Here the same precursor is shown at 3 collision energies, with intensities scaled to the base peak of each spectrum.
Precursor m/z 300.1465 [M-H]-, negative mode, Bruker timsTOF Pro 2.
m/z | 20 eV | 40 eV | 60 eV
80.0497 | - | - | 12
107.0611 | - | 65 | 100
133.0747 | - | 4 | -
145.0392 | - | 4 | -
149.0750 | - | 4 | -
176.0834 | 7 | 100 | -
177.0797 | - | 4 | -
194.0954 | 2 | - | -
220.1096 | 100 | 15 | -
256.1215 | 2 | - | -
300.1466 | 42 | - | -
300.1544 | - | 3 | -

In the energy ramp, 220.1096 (C11H14N3O2-) starts as the base peak and 107.0611 (C6H7N2-) ends as it.
Give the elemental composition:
C15H19N5O2
Deduced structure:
CC1Cc2c(C(=O)N3CCn4cncc4C3)n[nH]c2C(C)O1
Which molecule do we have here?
rac-(5R,7S)-3-{5H,6H,7H,8H-imidazo[1,5-a]pyrazine-7-carbonyl}-5,7-dimethyl-1H,4H,5H,7H-pyrano[3,4-c]pyrazole
